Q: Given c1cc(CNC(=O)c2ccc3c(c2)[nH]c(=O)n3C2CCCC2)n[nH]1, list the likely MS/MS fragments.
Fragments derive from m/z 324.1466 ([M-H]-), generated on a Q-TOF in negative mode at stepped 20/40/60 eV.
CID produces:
132.033/5|133.041/26|158.036/6|175.037/3|176.047/23|201.103/20|244.110/67|324.147/100
